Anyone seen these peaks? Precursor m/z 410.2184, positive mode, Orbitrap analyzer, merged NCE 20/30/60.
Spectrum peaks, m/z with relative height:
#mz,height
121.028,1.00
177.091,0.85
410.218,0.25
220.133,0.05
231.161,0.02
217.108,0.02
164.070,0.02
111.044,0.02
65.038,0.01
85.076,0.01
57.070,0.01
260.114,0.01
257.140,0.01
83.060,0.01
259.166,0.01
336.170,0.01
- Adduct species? [M+H]+
- Parent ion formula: C22H28N5O3+
- Chemical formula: C22H27N5O3
- Give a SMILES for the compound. CCCCOc1ccc(C(=O)NCCn2nc(-n3nc(C)cc3C)ccc2=O)cc1
